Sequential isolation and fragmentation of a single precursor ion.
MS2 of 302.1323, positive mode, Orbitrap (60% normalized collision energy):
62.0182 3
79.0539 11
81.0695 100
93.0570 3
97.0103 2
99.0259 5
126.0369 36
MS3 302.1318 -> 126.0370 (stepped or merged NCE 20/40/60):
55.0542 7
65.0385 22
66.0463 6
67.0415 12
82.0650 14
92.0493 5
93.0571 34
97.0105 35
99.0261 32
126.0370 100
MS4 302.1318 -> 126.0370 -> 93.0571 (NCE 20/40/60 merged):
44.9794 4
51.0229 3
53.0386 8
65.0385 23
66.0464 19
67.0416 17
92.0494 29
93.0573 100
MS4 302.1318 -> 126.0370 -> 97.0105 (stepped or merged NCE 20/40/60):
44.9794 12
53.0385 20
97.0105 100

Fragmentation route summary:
C16H20N3OS+ -(C10H12N2O)-> C6H8NS+ -(HS)-> C6H7N+
C16H20N3OS+ -(C10H12N2O)-> C6H8NS+ -(CH3N)-> C5H5S+
ADDUCT	[M+H]+
FORMULA	C16H19N3OS
SMILES	O=C(NCC(c1ccsc1)n1cccn1)C1CC=CCC1
